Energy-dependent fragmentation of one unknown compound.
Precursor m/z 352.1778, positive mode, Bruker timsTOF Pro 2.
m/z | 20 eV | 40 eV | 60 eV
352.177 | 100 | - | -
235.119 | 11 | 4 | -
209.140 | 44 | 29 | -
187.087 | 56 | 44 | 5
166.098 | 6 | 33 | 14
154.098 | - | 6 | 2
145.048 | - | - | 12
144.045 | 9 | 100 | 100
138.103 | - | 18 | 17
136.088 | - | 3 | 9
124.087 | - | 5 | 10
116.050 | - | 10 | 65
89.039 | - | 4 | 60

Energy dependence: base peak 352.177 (C19H22N5O2+) at low CE -> 144.045 (C9H6NO+) at high CE.
1. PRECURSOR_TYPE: [M+H]+
2. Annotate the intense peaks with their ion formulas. 235.119 C11H15N4O2+; 209.140 C10H17N4O+; 187.087 C11H11N2O+; 166.098 C8H12N3O+; 144.045 C9H6NO+; 138.103 C7H12N3+; 124.087 C6H10N3+; 116.050 C8H6N+
3. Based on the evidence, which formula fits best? C19H21N5O2
4. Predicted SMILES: CN(C)c1nccc(C2CN(C(=O)c3cc4ccccc4[nH]3)CCO2)n1
5. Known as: 4-[4-(1H-indole-2-carbonyl)morpholin-2-yl]-N,N-dimethylpyrimidin-2-amine
